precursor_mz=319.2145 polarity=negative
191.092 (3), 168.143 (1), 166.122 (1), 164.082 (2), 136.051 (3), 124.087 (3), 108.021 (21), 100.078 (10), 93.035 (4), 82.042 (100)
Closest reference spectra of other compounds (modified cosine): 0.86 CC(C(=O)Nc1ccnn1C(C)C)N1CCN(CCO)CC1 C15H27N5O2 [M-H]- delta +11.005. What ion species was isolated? [M-H]-. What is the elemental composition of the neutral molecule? C17H28N4O2. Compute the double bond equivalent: 6. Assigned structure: CC(C)n1nccc1NC(=O)C1CCN(C(=O)C(C)(C)C)CC1. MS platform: Bruker timsTOF Pro 2. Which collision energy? 60 eV. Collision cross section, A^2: 187.1.
